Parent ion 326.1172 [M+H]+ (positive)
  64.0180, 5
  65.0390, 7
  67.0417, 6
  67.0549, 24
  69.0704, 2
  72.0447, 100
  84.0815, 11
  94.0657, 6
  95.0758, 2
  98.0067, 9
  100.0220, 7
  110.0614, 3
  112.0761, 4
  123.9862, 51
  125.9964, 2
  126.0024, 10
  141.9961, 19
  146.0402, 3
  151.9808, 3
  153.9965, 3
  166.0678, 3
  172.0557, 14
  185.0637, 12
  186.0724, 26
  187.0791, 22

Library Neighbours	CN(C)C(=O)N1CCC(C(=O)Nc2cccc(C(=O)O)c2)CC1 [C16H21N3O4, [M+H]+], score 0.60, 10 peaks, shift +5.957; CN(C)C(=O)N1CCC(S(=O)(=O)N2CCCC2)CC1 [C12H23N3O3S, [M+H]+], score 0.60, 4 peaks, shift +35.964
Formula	C14H19N3O4S
Fragments	123.9862 C5H2NOS+; 72.0447 C3H6NO+; 67.0549 C5H7+
Groups	carboxylic acid, amide, urea, piperidine, thiophene
Smiles	CN(C)C(=O)N1CCC(C(=O)Nc2cc(C(=O)O)cs2)CC1
Name	5-[1-(dimethylcarbamoyl)piperidine-4-amido]thiophene-3-carboxylic acid
Instrument	Bruker timsTOF Pro 2
Collision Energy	60 eV
Ccs	177.1
